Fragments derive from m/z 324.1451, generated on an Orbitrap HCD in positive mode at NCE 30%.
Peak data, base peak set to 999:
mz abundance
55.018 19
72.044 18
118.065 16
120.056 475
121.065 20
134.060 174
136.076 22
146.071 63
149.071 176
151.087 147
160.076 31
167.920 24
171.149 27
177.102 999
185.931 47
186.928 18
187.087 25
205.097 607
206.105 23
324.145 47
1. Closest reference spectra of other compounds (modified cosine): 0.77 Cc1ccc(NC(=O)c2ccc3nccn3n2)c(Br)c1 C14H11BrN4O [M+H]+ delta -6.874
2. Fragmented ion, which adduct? [M+H]+
3. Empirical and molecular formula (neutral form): C17H17N5O2
4. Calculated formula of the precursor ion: C17H18N5O2+
5. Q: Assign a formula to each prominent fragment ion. 205.097 C11H13N2O2+, 177.102 C10H13N2O+, 120.056 C6H6N3+
6. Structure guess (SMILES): COc1cccc(C=NNC(=O)C(C)n2nnc3ccccc32)c1
